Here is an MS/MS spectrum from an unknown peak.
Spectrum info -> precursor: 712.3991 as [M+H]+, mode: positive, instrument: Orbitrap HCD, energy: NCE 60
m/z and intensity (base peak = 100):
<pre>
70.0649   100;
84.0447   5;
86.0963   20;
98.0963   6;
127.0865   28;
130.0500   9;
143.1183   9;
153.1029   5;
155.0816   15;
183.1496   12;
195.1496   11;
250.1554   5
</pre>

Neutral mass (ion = [M+H]+): 712.3991 - 1.0073 = 711.3918 Da.
Considering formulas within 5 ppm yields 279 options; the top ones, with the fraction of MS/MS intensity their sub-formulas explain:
C33H56F3N3O10 +0.1 ppm, 100%
C39H57N3O7S +0.1 ppm, 100%
C37H51F2N7O5 -0.2 ppm, 100%
C31H53N9O10 +0.4 ppm, 100%
Equal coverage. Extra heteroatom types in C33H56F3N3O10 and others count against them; C31H53N9O10 stands (+0.4 ppm, RDBE 10).
With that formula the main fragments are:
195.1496 C11H19N2O+, loss of C20H35N7O9
183.1496 C10H19N2O+, loss of C21H35N7O9
155.0816 C7H11N2O2+, loss of C24H43N7O8
143.1183 C7H15N2O+, loss of C24H39N7O9
130.0500 C5H8NO3+, loss of C26H46N8O7
127.0865 C6H11N2O+, loss of C25H43N7O9
98.0963 C6H12N+, loss of C25H42N8O10
86.0963 C5H12N+, loss of C26H42N8O10; leucine/isoleucine immonium
70.0649 C4H8N+, loss of C27H46N8O10; pyrrolinium (proline/pyrrolidine immonium)
Matched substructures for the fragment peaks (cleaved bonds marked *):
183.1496 *C(CC(C)C)NC(=O)C1CCCN1*
155.0816 *C(=O)C1CCCN1C(=O)CN
130.0500 *C(CCC(N)=O)C(=O)O
127.0865 *C1CCCN1C(=O)CN
Conclusion: Gplgiagq, C31H53N9O10, N(C(=O)C(NC(=O)CNC(=O)C(CC(C)C)NC(=O)C1CCCN1C(=O)CN)C(C)CC)C(C)C(=O)NCC(=O)NC(CCC(N)=O)C(=O)O.
